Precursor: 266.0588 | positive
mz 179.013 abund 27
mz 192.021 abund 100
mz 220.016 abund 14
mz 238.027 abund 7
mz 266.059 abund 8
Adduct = [M+H]+
Formula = C13H12ClNO3
Fragments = 238.027 C11H9ClNO3+, 220.016 C11H7ClNO2+, 192.021 C10H7ClNO+
Neutral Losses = C2H4 (ethylene) to 238.027, C2H6O (ethanol) to 220.016
Smiles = CCOC(=O)COc1ccc(Cl)c2cccnc12
Instrument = Orbitrap ID-X
Collision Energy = 30% (normalized)
